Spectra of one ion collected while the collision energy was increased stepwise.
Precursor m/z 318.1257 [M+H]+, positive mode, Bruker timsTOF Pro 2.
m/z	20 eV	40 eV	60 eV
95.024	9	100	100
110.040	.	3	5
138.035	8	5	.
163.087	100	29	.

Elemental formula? C16H16FN3O3. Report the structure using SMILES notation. O=C(O)c1ccc(F)c(NC(=O)c2ccn(C3CCCC3)n2)c1. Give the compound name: 3-(1-cyclopentyl-1H-pyrazole-3-amido)-4-fluorobenzoic acid.
